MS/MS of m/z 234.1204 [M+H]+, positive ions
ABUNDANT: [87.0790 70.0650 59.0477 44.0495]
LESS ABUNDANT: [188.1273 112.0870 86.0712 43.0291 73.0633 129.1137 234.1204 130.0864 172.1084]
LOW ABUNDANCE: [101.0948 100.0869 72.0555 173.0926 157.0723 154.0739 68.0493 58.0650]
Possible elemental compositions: C8H11N9 (-2.7 ppm), C7H15N5O4 (+3.1 ppm), C10H14F3N3 (-3.7 ppm). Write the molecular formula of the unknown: C7H15N5O4. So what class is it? Amino acids, peptides, and analogues. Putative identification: methyl (2S)-2-amino-5-[(N-nitrocarbamimidoyl)amino]pentanoate. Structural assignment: COC(=O)C(N)CCCN=C(N)N[N+](=O)[O-]. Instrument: Orbitrap ID-X. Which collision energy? NCE 20/30/60 merged.
